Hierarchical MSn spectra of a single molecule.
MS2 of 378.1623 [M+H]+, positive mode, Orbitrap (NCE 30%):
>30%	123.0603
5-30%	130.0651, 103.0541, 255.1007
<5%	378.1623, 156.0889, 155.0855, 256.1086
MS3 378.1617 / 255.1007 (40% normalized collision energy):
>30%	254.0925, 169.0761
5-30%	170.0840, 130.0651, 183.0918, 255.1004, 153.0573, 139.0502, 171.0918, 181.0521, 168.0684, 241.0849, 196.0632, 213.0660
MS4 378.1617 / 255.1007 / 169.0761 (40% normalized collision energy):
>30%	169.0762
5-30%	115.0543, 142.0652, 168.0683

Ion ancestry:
C22H21FN3O2+, minus C8H8F gives C14H13N3O2+, minus C3H4NO2 gives C11H9N2+
Question: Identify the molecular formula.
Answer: C22H20FN3O2
Question: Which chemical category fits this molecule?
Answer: Carboxylic acids and derivatives / Amino acids, peptides, and analogues
Question: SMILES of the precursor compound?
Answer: Cc1[nH]c2ccccc2c1C1=C(NCCc2ccc(F)cc2)C(=O)N(C)C1=O
Question: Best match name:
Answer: IM-12
